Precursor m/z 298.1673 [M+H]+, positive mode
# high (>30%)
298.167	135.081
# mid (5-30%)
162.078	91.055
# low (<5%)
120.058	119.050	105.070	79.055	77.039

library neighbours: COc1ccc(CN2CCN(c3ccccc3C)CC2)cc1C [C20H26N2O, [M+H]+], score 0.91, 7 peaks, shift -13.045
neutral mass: 297.1590
candidate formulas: C14H24N3O2P (-2.0 ppm), C16H19N5O (+3.6 ppm), C10H21F2N5O3 (-4.1 ppm); 19 CHNOPSFCl formulas within 10 ppm
formula: C16H19N5O
diagnostic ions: 91.055 = benzyl/tropylium
groups: methoxy; benzene ring
smiles: O(C)c1ccc(CN(C)c2ccc3nc(C)nn3n2)cc1C
instrument: Bruker timsTOF Pro 2
collision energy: 20/40/60 eV combined
ccs: 177.0
